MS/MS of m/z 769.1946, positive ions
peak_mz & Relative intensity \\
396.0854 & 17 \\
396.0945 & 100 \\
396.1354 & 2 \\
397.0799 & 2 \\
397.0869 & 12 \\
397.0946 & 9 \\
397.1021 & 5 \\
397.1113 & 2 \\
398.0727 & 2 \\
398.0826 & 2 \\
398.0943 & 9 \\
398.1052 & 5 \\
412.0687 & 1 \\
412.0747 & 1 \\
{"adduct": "[2M+Na]+", "neutral_mass": "373.1031", "formula": "C17H19N5OS2", "instrument": "Bruker timsTOF Pro 2", "collision_energy": "40 eV", "ccs": "264.2"}
